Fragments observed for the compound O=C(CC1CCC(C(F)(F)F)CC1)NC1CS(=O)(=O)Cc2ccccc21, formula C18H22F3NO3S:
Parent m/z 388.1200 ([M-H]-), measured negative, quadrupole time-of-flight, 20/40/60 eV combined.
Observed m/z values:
data = {115.055: 234, 132.081: 21, 168.082: 34, 179.017: 156, 191.069: 41, 207.101: 46, 208.095: 191, 294.149: 131, 304.152: 26, 324.159: 674, 388.120: 999}
Ion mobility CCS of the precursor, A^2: 190.1
